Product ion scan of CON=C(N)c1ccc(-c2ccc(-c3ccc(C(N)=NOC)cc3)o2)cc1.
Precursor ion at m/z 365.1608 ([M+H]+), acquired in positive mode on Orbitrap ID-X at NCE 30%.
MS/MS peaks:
334.143 999
303.125 201
318.124 52
365.161 35
